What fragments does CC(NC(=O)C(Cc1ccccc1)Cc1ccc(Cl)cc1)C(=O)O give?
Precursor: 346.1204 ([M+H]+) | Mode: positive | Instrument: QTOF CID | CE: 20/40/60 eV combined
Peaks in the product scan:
faint [0-5%]: m/z 99.000 115.054 [C9H7+]
moderate [5-30%]: m/z 89.039 [C7H5+] 90.055 [C3H8NO2+] 116.062 [C9H8+] 117.070 [C9H9+] 151.031 [C9H8Cl+] 257.073 [C16H14ClO+]
intense [30-100%]: m/z 91.055 [C7H7+] 125.016 [C7H6Cl+]
Ion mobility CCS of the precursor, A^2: 179.3
